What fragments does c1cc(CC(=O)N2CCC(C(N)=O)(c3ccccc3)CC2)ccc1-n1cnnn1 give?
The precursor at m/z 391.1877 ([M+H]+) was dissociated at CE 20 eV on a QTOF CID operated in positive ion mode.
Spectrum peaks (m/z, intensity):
131.061 4
143.086 3
159.056 8
160.112 14
188.108 3
205.134 2
318.161 100
363.182 2
Ion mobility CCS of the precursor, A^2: 200.9
